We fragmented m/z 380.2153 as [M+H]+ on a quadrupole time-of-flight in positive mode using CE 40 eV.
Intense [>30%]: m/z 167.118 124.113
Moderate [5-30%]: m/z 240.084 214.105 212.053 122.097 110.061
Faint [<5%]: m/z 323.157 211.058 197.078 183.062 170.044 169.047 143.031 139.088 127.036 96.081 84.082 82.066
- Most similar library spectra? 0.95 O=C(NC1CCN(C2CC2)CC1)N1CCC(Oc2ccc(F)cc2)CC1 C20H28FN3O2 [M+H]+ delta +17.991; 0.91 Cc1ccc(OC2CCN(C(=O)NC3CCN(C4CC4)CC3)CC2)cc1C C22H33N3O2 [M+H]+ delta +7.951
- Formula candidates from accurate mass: C20H27F2N3O2 (+2.3 ppm), C23H26FN3O (+5.4 ppm), C15H25F4N7 (-7.2 ppm), C19H35ClFNOS (-8.4 ppm), C16H23F2N9 (+9.4 ppm); 45 CHNOPSFCl formulas within 10 ppm
- Which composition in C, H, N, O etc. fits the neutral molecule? C20H27F2N3O2
- how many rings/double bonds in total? 8
- functional_groups: tertiary amine; urea; benzene ring; piperidine; aryl fluoride
- Annotated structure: O=C(NC1CCN(C2CC2)CC1)N1CCC(Oc2ccc(F)cc2F)CC1
- Which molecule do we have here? N-(1-cyclopropylpiperidin-4-yl)-4-(2,4-difluorophenoxy)piperidine-1-carboxamide
